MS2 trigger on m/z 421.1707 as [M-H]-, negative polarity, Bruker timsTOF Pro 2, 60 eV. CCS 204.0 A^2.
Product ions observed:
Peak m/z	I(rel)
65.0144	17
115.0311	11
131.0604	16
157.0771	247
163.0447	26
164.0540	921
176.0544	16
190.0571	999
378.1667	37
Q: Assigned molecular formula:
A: C23H26N4O2S
Q: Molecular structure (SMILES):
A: CC1CC(C(N)=O)c2ccccc2N1CC(=O)Nc1sc2c(c1C#N)CCCCC2
